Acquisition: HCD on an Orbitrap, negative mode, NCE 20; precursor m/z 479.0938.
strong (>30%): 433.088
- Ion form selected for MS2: [M+HCOO]-
- Molecular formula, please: C19H23BrN4O3
- Which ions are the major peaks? 433.088 C19H22BrN4O3-
- Which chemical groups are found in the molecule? amide, methoxy, benzene ring, piperidine, pyrazole, aryl bromide
- Structure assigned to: N-(4-bromo-3-methylphenyl)-1-(3-methoxy-1-methyl-1H-pyrazole-4-carbonyl)piperidine-4-carboxamide
- Top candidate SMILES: COc1nn(C)cc1C(=O)N1CCC(C(=O)Nc2ccc(Br)c(C)c2)CC1
